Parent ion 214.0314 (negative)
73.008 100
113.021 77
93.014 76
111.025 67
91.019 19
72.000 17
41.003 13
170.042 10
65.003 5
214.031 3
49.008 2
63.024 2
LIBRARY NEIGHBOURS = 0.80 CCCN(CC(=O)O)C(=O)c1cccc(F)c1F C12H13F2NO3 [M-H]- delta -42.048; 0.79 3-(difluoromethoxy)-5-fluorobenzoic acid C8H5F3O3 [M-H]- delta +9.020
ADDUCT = [M-H]-
CANDIDATE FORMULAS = C7H9F4NS (-2.4 ppm), C6H12Cl2FN3 (-2.6 ppm), C9H7F2NO3 (-3.4 ppm); 8 CHNOPSFCl formulas within 5 ppm
FORMULA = C9H7F2NO3
PRECURSOR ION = C9H6F2NO3-
SMILES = O=C(O)CNC(=O)c1cc(F)cc(F)c1
INSTRUMENT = Orbitrap ID-X, MSn scans merged into one pseudo-MS2
COLLISION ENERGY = stepped or merged NCE 20/30/40/60
